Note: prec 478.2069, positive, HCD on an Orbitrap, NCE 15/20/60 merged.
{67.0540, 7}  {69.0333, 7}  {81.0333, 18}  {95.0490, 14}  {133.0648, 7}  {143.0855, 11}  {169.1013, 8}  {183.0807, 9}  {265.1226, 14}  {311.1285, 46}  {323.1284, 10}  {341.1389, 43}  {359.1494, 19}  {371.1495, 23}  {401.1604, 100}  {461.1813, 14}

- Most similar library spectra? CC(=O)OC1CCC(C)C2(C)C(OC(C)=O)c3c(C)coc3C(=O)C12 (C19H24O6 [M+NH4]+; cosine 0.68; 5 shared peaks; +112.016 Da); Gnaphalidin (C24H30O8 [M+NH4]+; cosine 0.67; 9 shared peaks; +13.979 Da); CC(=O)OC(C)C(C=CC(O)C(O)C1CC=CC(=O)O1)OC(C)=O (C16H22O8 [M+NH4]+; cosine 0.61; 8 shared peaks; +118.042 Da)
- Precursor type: [M+NH4]+
- Formula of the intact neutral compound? C24H28O9
- Precursor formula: C24H32NO9+
- Compound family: Lipids and lipid-like molecules > Prenol lipids > Terpene lactones
- Output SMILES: CC(=O)OCC12C(=O)CC(C)C3(CC(c4ccoc4)OC3=O)C1CCC(OC(C)=O)C21CO1
- Can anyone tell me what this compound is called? Teucryeminone
- Primary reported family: Lamiaceae
